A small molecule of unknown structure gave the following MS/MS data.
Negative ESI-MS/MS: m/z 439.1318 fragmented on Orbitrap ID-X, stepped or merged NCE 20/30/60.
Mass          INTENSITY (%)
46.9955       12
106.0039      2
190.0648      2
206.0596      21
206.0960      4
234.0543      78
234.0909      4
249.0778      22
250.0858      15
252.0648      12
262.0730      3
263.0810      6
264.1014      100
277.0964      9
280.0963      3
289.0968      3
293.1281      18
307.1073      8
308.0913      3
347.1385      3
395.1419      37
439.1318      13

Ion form [M-H]-; neutral M computed as 439.1318 + 1.0073 = 440.1391.
Within 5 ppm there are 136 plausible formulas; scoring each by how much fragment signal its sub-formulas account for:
C16H21FN8O4S +0.1 ppm, 90%
C12H26F2N4O9S +0.5 ppm, 89%
C17H25N6O4PS -1.1 ppm, 90%
C18H25ClN6O3S -1.5 ppm, 96%
C23H24N2O5S -3.4 ppm, 99%
Note: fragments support C23H24N2O5S best. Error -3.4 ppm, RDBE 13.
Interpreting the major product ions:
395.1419 C22H23N2O3S-, loss of carbon dioxide (CO2)
293.1281 C18H17N2O2-, loss of C5H6O3S
264.1014 C17H14NO2-, loss of C6H9NO3S
250.0858 C16H12NO2-, loss of C7H11NO3S
46.9955 CH3S-, loss of C22H20N2O5
Hence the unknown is COc1ccc(-c2cc(C(=O)NC(CCSC)C(=O)O)c3ccccc3n2)cc1OC, corresponding to C23H24N2O5S.
